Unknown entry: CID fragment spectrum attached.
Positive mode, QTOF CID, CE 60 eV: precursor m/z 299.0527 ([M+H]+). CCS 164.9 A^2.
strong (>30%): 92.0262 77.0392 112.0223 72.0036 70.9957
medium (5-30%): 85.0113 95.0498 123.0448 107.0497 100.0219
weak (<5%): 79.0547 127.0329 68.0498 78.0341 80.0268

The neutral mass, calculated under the [M+H]+ assumption, is 299.0527 - 1.0073 = 298.0454 Da.
formula_candidates=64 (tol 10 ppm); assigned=C12H14N2O3S2; error=+2.8 ppm; rdbe=7
Proposed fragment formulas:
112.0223 C5H6NS+, loss of C7H9NO3S
107.0497 C7H7O+, loss of C5H8N2O2S2
100.0219 C4H6NS+, loss of C8H9NO3S
95.0498 C6H7O+, loss of C6H8N2O2S2
92.0262 C6H4O+, loss of C6H11N2O2S2
77.0392 C6H5+, loss of C6H10N2O3S2; phenyl
Likely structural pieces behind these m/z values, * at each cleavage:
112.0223 *Cc1nc(C)cs1
107.0497 *c1ccc(OC)cc1
100.0219 *c1nc(C)cs1
95.0498 *Oc1ccc(*)cc1
Final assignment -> 4-methoxy-N-[(4-methyl-1,3-thiazol-2-yl)methyl]benzene-1-sulfonamide, C12H14N2O3S2, COc1ccc(S(=O)(=O)NCc2nc(C)cs2)cc1
